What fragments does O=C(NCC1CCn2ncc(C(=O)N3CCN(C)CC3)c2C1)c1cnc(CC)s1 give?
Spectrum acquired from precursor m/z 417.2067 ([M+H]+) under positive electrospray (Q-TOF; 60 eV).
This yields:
106.066 11
112.022 25
118.053 4
119.061 3
132.068 3
133.076 11
140.017 20
147.056 5
161.072 100
172.087 3
182.072 7
183.079 7
187.032 8
188.029 14
189.049 5
204.077 18
216.059 48
244.054 6
271.066 14
299.097 13
Ion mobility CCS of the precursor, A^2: 198.3
